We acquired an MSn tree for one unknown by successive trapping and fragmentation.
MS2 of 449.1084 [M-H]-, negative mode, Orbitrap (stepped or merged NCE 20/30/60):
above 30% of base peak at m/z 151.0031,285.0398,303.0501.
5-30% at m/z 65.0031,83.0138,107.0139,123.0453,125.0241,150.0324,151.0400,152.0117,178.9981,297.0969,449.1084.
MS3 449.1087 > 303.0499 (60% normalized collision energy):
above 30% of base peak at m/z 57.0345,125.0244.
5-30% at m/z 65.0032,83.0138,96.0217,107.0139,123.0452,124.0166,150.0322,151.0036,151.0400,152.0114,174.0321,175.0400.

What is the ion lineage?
C21H21O11- -(C6H10O4)-> C15H11O7-
{"formula": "C21H22O11", "smiles": "CC1OC(OC2C(=O)c3c(O)cc(O)cc3OC2c2ccc(O)c(O)c2)C(O)C(O)C1O", "reported_from": "Smilax glabra, Vitis vinifera and others"}
